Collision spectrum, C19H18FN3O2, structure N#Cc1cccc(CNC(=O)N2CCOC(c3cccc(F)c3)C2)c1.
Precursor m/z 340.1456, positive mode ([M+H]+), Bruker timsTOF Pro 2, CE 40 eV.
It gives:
91.056 5
103.055 15 C8H7+
109.045 45 C7H6F+
115.055 9
116.049 35 C8H6N+
118.065 19 C8H8N+
123.061 34 C8H8F+
127.054 20 C10H7+
135.049 5 C8H6FN+
135.061 21 C9H8F+
136.056 29 C8H7FN+
137.064 25 C8H8FN+
138.072 54 C8H9FN+
144.081 15 C10H10N+
146.053 11 C10H7F+
147.061 30 C10H8F+
149.064 10 C9H8FN+
162.074 12 C10H9FN+
164.088 80 C10H11FN+
182.099 100 C10H13FNO+
CCS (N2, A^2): 181.3
